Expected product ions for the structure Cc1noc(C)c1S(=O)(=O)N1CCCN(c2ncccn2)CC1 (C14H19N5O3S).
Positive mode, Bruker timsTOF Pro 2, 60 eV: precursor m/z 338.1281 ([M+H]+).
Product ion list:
```text
79.0291 | 40
82.0655 | 54
96.0560 | 100
108.0561 | 68
110.0718 | 69
120.0562 | 65
122.0720 | 98
134.0718 | 40
```
Collision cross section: 169.8
